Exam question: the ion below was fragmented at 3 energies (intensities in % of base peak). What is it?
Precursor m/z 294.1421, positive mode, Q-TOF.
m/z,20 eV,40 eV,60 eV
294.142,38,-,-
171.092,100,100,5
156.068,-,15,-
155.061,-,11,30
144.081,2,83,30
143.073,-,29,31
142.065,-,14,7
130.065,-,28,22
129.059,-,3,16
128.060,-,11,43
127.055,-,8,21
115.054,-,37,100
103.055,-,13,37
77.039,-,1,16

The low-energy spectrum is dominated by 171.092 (C11H11N2+), the high-energy spectrum by 115.054 (C9H7+).
Adduct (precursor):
[M+H]+
Empirical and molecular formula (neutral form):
C15H17F2N3O
Compound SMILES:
Cn1nccc1-c1ccccc1CN1CC(O)(C(F)F)C1
